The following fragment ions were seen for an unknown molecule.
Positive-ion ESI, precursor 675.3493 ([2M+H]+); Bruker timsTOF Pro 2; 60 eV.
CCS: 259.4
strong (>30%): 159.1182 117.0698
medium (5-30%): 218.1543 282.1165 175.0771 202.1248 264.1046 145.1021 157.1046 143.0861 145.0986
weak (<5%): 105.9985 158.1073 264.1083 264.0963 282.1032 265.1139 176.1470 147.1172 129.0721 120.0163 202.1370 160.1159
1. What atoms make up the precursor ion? C36H55N2O6S2+
2. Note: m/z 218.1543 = C14H20NO+
3. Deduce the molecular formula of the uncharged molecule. C18H27NO3S
4. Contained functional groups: amide, sulfone, benzene ring
5. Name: N-[(1-methyl-1,2,3,4-tetrahydronaphthalen-1-yl)methyl]-2-(2-methylpropane-2-sulfonyl)acetamide
6. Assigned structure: CC1(CNC(=O)CS(=O)(=O)C(C)(C)C)CCCc2ccccc21
